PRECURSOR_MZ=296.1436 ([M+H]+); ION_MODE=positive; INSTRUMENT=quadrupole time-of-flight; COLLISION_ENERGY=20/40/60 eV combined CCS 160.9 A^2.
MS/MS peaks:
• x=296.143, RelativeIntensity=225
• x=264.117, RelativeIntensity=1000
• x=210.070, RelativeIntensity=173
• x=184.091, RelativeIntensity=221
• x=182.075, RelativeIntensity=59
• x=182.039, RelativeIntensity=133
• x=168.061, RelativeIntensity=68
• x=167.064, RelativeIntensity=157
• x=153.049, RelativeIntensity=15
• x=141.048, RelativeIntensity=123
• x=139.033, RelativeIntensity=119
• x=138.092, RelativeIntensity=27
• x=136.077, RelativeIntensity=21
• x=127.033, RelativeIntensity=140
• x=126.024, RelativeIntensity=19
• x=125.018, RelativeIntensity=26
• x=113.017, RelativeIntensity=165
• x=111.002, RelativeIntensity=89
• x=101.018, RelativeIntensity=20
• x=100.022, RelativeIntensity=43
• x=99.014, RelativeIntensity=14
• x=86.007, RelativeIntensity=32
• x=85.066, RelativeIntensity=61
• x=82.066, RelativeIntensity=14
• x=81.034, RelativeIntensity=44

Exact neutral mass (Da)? 295.1354
Best-matching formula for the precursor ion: C14H22N3O2S+
Annotated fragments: 264.117 C13H18N3OS+; 210.070 C9H12N3OS+; 184.091 C8H14N3S+
What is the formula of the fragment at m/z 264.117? C13H18N3OS+
List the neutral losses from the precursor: CH4O (methanol) to 264.117
What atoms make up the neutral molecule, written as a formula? C14H21N3O2S
Groups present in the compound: amide; methoxy; thiazole
Enter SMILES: COC(C(=O)N1CCCN(c2nccs2)CC1)C1CC1
